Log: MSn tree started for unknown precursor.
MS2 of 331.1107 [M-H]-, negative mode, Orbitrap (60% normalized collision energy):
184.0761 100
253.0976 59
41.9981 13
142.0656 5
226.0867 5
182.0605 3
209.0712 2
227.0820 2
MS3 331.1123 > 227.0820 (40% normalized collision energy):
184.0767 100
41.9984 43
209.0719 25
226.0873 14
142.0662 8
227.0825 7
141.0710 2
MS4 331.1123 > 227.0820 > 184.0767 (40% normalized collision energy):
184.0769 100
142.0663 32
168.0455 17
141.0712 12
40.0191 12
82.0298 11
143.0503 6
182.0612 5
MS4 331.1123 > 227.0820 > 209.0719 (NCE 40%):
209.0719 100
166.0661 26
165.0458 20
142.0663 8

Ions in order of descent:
C17H19N2O3S- -(C4H8OS)-> C13H11N2O2- -(CHNO)-> C12H10NO-
C17H19N2O3S- -(C4H8OS)-> C13H11N2O2- -(H2O)-> C13H9N2O-
- Neutral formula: C17H20N2O3S
- Structure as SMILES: Cc1[nH]c(=O)c(C(=O)NC(C)C[S+](C)[O-])cc1-c1ccccc1
